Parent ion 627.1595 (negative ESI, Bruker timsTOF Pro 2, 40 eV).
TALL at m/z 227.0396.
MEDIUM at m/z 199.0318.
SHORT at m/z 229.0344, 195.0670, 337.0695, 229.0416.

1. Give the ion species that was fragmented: [2M-H]-
2. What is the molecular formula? C15H14N4O2S
3. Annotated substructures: carboxylic acid, thioether, benzene ring
4. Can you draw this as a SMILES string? CC(CSc1ccc2nnc(-c3ccccc3)n2n1)C(=O)O
